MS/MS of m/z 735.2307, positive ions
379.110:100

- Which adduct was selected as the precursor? [2M+Na]+
- Chemical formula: C19H20N2O3S
- MS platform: Bruker timsTOF Pro 2
- Which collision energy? stepped 20/40/60 eV
- CCS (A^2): 273.6
